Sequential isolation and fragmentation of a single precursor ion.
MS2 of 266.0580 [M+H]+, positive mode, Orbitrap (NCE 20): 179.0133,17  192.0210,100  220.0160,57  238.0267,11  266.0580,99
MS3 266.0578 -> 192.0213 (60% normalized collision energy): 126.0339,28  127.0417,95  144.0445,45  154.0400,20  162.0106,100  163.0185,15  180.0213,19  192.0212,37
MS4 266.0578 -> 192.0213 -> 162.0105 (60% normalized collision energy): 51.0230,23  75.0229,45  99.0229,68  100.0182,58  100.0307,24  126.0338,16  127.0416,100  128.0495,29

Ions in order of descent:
C13H13ClNO3+ -(C3H6O2)-> C10H7ClNO+ -(CH2O)-> C9H5ClN+
{"formula": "C13H12ClNO3", "smiles": "n1cccc2c(Cl)ccc(OCC(=O)OCC)c12"}
